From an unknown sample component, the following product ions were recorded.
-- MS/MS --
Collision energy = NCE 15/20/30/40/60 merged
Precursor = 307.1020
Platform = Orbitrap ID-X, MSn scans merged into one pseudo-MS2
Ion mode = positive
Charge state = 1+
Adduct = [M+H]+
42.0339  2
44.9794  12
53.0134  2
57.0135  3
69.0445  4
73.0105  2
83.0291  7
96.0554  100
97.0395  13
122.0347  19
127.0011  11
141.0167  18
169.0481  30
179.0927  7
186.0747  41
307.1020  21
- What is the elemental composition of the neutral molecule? C14H15FN4OS
- Suggested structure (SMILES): O=C(NCCCSc1ccc(F)cc1)Nc1ncccn1
